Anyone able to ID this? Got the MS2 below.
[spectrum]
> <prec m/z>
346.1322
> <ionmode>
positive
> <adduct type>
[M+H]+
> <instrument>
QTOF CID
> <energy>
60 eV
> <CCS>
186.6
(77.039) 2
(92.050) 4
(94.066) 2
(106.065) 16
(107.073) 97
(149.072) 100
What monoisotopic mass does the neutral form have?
345.1244
Elemental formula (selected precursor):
C18H21ClN3O2+
Which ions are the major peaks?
149.072 C8H9N2O+; 107.073 C7H9N+; 106.065 C7H8N+; 92.050 C6H6N+
State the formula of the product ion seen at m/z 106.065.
C7H8N+
Assign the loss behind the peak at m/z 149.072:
C10H12ClNO
Substructure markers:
77.039 = phenyl
From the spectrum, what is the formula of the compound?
C18H20ClN3O2
Ring/double-bond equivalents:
10
Substructures:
urea, benzene ring, pyridine, morpholine, aryl chloride
Name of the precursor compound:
2-(2-chlorophenyl)-N-[(6-methylpyridin-3-yl)methyl]morpholine-4-carboxamide
Suggested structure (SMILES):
Cc1ccc(CNC(=O)N2CCOC(c3ccccc3Cl)C2)cn1
